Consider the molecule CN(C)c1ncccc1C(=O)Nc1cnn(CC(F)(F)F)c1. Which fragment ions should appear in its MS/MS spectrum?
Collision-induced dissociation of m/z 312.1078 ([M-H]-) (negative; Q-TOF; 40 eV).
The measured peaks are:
large (30-100%): [81.0337, 108.0206, 122.0158, 122.9999, 143.0060, 163.0127, 170.0171, 200.0711]
medium (5-30%): [95.0059, 115.0110, 132.0330, 135.0176, 150.0103, 185.0470, 190.0230, 214.0733, 215.0941, 229.0972, 245.0849, 312.1085]
